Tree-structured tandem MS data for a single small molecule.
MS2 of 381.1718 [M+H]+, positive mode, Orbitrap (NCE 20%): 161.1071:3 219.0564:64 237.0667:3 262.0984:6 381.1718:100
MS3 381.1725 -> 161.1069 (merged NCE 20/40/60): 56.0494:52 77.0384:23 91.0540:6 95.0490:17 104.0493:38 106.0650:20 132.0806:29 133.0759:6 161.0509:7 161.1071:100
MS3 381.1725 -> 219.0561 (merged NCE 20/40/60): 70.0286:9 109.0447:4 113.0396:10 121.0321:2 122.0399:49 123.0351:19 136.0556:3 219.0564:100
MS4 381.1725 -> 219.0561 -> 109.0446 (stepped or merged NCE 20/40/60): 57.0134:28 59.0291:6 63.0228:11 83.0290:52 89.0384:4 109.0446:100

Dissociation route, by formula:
C21H22FN4O2+ -(C11H9FN2O2)-> C10H13N2+
C21H22FN4O2+ -(C10H14N2)-> C11H8FN2O2+
FORMULA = C21H21FN4O2
SMILES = COc1cn(-c2ccc(F)cc2)nc1C(=O)N1CCN(c2ccccc2)CC1
